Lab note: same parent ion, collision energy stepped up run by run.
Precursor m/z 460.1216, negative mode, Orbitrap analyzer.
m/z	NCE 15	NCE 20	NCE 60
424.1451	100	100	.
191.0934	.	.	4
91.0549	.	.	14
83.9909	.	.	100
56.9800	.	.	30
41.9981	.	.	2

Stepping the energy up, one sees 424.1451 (C21H22N5O3S-) lose its lead to 83.9909 (C3H2NS-).
{"adduct": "[M+Cl]-", "fragments": "424.1451 C21H22N5O3S-, 91.0549 C7H7-, 83.9909 C3H2NS-", "formula": "C21H23N5O3S", "smiles": "C(Cn1cc(CC2(C(=O)O)CCN(C(=O)c3cncs3)CC2)nn1)c1ccccc1"}
